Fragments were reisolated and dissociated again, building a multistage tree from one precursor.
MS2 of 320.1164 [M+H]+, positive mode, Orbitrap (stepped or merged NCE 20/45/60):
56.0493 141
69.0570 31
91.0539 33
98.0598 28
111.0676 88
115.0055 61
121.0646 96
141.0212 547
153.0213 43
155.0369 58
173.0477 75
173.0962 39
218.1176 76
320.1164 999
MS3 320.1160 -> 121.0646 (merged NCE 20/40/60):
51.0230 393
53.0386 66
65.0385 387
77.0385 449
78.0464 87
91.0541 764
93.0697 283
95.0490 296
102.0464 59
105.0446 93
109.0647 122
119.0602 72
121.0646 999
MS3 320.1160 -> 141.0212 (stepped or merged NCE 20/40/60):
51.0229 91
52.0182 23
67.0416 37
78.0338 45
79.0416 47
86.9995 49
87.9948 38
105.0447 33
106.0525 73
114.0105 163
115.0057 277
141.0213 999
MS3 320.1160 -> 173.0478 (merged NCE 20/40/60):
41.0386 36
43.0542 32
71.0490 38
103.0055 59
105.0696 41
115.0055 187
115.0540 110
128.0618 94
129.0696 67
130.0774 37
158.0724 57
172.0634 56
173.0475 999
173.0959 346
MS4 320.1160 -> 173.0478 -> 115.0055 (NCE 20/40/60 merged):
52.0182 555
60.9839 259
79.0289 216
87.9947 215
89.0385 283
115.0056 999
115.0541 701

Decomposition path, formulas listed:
C16H19ClN3O2+ -(C8H10ClN3O)-> C8H9O+
C16H19ClN3O2+ -(C10H13NO2)-> C6H6ClN2+
Chemical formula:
C16H18ClN3O2
Putative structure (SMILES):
Cc1cccc(OCC(=O)N2CC(Cn3cc(Cl)cn3)C2)c1
